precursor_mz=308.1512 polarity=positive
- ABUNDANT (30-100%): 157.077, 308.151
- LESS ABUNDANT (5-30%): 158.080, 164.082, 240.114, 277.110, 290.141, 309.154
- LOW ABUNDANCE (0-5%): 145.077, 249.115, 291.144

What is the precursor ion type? [M+H]+
Neutral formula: C17H17N5O
Which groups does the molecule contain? amide, benzene ring, pyridine, pyrazole
Putative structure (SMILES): n1cccn1-c1ccc(CNc2cccc(C(=O)NC)n2)cc1
MS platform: Bruker timsTOF Pro 2
Collision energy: 20 eV
CCS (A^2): 174.4
